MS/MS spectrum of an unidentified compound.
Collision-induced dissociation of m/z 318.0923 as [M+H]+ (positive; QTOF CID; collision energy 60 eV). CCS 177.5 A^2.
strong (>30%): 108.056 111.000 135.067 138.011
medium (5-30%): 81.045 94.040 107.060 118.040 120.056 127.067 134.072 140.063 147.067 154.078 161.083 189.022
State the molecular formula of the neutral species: C15H13ClFN5
Putative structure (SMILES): FCCn1cc(Nc2ccnc(-c3cccc(Cl)c3)n2)cn1
